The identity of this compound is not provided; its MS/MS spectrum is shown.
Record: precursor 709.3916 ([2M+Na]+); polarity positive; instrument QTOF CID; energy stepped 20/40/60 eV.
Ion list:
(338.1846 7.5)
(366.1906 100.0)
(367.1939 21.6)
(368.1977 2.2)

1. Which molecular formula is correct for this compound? C18H25N5O2
2. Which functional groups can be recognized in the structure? urea; benzene ring
3. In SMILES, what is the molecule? C1CCCOC1CCNC(=O)NC(C)c1ccc(-n2ccnn2)cc1
